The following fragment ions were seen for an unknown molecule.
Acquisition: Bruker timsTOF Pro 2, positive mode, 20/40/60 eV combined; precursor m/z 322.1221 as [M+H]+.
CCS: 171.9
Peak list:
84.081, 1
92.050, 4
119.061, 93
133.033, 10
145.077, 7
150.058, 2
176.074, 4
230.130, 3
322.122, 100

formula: C15H19N3O3S
smiles: CC(C(=O)NCC1CCS(=O)(=O)C1)n1cnc2ccccc21
